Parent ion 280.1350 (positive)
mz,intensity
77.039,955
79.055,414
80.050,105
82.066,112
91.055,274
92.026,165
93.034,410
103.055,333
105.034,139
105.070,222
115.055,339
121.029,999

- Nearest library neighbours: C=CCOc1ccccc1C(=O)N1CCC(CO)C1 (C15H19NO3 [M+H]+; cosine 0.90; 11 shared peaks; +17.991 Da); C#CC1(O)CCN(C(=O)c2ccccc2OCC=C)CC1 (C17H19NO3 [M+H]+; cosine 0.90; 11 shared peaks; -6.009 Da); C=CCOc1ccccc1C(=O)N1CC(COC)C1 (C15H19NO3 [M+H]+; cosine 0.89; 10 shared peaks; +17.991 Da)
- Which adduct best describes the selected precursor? [M+H]+
- Candidate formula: C15H18FNO3
- Precursor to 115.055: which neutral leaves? C6H12FNO3
- Rings/DBs: 7
- SMILES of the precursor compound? C=CCOc1ccccc1C(=O)N1CCC(F)(CO)C1
- MS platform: Bruker timsTOF Pro 2
- Collision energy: 60 eV
- CCS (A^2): 162.6
